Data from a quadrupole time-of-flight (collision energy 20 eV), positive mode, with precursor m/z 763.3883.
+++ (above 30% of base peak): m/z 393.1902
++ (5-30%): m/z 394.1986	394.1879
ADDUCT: [2M+Na]+
FORMULA: C20H26N4O3
